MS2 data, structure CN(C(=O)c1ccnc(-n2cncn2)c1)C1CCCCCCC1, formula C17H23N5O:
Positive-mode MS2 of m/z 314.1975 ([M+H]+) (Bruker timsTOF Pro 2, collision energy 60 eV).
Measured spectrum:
Moderate: 91.030 / 92.050 [C6H6N+] / 93.045 / 107.061 [C6H7N2+] / 118.042 / 119.048 / 120.056 / 122.072 / 146.036
Intense: 78.034 [C5H4N+] / 135.056 [C7H7N2O+] / 177.078
